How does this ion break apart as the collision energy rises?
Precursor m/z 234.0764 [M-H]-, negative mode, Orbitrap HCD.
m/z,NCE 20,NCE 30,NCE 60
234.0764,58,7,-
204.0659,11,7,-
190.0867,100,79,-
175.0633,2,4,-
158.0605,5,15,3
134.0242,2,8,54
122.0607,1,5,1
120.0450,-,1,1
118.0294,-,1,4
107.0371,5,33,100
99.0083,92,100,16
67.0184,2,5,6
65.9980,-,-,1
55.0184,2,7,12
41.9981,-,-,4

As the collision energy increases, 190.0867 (C11H12NO2-) gives way to 107.0371 (C6H5NO-) as the dominant ion.
Write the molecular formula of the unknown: C12H13NO4
Structure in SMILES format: COc1ccccc1N1CC(C(=O)O)CC1=O
